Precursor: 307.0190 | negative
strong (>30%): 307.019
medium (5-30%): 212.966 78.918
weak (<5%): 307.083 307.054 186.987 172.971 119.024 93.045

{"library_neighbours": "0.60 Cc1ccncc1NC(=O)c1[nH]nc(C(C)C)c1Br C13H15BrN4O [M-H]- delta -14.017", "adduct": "[M-H]-", "formula": "C12H13BrN4O", "fragments": "212.966 C7H6BrN2O-; 186.987 C6H8BrN2-; 93.045 C5H5N2-; 78.918 Br-", "rdbe": "8", "smiles": "Cc1nn(CC(=O)Nc2cccnc2)c(C)c1Br", "name": "2-(4-bromo-3,5-dimethyl-1H-pyrazol-1-yl)-N-(3-pyridinyl)acetamide", "instrument": "Orbitrap ID-X", "collision_energy": "NCE 20%"}
